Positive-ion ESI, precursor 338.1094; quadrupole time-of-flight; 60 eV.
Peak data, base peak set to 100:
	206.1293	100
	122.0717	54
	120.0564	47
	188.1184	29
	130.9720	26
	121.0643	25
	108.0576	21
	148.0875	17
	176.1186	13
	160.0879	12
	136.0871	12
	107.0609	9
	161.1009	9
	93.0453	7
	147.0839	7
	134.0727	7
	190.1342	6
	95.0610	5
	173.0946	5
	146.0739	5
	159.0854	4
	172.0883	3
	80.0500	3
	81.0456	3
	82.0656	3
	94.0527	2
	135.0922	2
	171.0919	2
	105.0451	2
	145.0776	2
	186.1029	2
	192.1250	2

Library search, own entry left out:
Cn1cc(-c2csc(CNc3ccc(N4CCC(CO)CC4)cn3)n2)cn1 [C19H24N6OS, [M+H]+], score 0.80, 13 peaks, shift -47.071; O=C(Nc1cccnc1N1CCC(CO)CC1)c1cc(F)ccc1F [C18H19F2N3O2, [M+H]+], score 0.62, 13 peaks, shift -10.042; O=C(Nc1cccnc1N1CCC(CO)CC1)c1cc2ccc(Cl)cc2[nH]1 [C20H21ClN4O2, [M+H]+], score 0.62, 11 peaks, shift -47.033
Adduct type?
[M+H]+
Provide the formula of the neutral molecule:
C16H20ClN3OS
What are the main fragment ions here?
206.1293 C11H16N3O+, 122.0717 C6H8N3+, 120.0564 C6H6N3+
Substructure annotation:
alcohol, pyridine, piperidine, thiophene, aryl chloride
Structure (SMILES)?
OCC1CCN(c2ccc(NCc3sccc3Cl)nc2)CC1
Name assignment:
[1-(6-{[(3-chlorothiophen-2-yl)methyl]amino}pyridin-3-yl)piperidin-4-yl]methanol
